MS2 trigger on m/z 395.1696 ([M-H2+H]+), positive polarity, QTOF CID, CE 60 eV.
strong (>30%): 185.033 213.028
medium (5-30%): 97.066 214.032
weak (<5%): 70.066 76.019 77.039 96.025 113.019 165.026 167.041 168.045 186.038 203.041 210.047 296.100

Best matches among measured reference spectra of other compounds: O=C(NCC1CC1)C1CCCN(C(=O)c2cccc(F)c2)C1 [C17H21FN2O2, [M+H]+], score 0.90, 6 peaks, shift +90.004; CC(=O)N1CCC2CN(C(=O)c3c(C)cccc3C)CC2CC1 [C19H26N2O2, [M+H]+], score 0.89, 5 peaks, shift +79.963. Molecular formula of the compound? C19H23F3N4O2. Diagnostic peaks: 70.066 = pyrrolinium (proline/pyrrolidine immonium). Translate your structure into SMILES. c1(C(F)(F)F)cn2cc(C(=O)NCC3(N4CCCC4)CCOCC3)ccc2n1.
